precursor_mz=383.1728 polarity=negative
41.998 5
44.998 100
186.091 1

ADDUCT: [M+HCOO]-
CANDIDATE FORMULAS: C11H24ClFN8O (+0.1 ppm), C19H22N4O2 (+0.9 ppm), C13H28Cl2N6 (-1.9 ppm), C19H30OS2 (+2.3 ppm), C16H23FN4O3 (-2.4 ppm); 20 CHNOPSFCl formulas within 5 ppm
FORMULA: C19H22N4O2
FRAGMENTS: 41.998 CNO-
SMILES: Cc1ccc(N2CC(NC(=O)NCc3ccccn3)CC2=O)cc1C
INSTRUMENT: Orbitrap ID-X
COLLISION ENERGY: NCE 60%
